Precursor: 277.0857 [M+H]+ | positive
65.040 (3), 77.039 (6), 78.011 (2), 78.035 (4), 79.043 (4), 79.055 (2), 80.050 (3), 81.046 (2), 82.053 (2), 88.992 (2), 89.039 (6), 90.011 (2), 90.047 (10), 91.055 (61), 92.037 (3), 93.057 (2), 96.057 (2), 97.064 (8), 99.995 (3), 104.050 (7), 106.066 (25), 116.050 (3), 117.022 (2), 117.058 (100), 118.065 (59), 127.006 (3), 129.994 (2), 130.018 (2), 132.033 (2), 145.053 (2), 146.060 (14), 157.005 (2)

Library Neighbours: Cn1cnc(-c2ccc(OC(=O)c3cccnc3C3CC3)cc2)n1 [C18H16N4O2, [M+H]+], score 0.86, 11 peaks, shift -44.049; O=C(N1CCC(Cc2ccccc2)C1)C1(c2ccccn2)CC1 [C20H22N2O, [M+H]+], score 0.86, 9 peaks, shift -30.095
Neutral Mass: 276.0778
Candidate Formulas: C9H14FN4O3P (-1.2 ppm), C10H16N2O5S (+1.6 ppm), C13H13ClN4O (+2.3 ppm), C10H16F4O2S (-8.3 ppm), C10H17ClN4OS (-9.9 ppm); 43 CHNOPSFCl formulas within 10 ppm
Formula: C13H13ClN4O
Precursor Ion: C13H14ClN4O+
Smiles: Clc1cn(C)nc1NC(=O)C1CC1c1ccncc1
Instrument: Bruker timsTOF Pro 2
Collision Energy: 60 eV
Ccs: 170.2
